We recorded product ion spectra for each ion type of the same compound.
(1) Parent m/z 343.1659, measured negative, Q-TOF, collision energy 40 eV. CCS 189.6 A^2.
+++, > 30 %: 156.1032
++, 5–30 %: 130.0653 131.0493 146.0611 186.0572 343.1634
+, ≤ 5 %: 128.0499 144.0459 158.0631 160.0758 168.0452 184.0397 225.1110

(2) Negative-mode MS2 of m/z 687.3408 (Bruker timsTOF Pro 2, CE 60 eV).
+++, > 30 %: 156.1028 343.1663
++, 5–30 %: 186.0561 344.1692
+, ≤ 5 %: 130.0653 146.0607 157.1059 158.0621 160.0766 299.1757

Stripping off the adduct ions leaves 344.1732 from 343.1659 as [M-H]-; 344.1740 from 687.3408 as [2M-H]-.
Formula: C19H24N2O4
Fragments: from the [M-H]- precursor, 186.0572 C11H8NO2-; 156.1032 C8H14NO2-; 146.0611 C9H8NO-; 131.0493 C9H7O-; 130.0653 C9H8N-
Smiles: O=C(O)CCC1CCN(C(=O)CN2C(=O)CCc3ccccc32)CC1
